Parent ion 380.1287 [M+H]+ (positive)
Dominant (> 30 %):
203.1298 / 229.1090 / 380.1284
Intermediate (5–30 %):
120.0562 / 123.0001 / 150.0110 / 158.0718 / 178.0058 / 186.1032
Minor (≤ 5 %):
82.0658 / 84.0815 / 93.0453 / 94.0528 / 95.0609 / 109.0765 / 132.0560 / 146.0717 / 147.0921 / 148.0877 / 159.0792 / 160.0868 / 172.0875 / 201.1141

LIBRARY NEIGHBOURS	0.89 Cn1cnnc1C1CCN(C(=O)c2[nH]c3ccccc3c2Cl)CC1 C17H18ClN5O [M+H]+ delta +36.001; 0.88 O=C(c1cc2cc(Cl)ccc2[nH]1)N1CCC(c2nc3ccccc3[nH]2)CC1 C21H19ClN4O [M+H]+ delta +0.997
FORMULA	C20H18ClN5O
GROUPS	amide; benzene ring; pyridine; indole; piperidine; aryl chloride
SMILES	O=C(c1cc2cc(Cl)ccc2[nH]1)N1CCC(c2nnc3ccccn23)CC1
INSTRUMENT	Bruker timsTOF Pro 2
COLLISION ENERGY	20/40/60 eV combined
CCS	199.6
